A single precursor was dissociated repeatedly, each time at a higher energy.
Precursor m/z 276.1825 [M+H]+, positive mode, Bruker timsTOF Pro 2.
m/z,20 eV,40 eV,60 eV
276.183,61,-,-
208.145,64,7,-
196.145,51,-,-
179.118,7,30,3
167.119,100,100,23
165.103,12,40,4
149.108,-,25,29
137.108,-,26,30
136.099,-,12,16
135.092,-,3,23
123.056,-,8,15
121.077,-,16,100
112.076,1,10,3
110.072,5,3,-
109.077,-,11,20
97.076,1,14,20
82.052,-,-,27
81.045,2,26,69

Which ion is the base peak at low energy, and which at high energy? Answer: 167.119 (C9H15N2O+) and 121.077 (C7H9N2+), respectively.
1. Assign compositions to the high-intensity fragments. 208.145 C11H18N3O+, 196.145 C10H18N3O+, 179.118 C10H15N2O+, 167.119 C9H15N2O+, 165.103 C9H13N2O+, 149.108 C9H13N2+, 137.108 C8H13N2+, 136.099 C8H12N2+
2. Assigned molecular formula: C14H21N5O
3. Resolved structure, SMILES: CCn1ccnc1C1OCCC1CNCc1ncc[nH]1
